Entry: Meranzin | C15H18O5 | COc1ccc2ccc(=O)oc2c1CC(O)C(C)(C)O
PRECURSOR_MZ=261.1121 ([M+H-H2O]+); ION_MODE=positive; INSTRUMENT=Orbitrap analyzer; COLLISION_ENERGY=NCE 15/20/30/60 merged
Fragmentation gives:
Intense (above 30% of base peak): 189.055 [C11H9O3+] 131.049 [C9H7O+] 103.054 [C8H7+] | Moderate (5-30%): 243.102 [C15H15O3+] 261.112 [C15H17O4+] | Faint (below 5%): 159.044 [C10H7O2+] 95.049 187.039 [C11H7O3+] 201.055 [C12H9O3+] 161.060 [C10H9O2+] 177.055 [C10H9O3+]
